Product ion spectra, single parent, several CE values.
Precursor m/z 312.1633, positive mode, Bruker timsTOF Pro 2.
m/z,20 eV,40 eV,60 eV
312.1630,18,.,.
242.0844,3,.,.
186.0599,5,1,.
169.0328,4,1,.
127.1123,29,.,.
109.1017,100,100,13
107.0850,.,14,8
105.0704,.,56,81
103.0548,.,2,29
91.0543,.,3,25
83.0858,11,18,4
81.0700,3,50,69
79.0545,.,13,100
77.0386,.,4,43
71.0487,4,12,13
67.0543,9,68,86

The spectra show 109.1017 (C8H13+) as the strongest signal at low energy, with 79.0545 (C6H7+) taking its place at high energy.
Q: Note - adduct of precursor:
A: [M+H]+
Q: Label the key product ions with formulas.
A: 127.1123 C8H15O+, 109.1017 C8H13+, 107.0850 C8H11+, 105.0704 C8H9+, 103.0548 C8H7+, 91.0543 C7H7+, 83.0858 C6H11+, 81.0700 C6H9+
Q: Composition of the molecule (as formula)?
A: C16H25NO3S
Q: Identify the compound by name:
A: 2,5-dimethyl-N-[2-(propan-2-yl)oxan-4-yl]benzene-1-sulfonamide
Q: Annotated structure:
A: Cc1ccc(C)c(S(=O)(=O)NC2CCOC(C(C)C)C2)c1
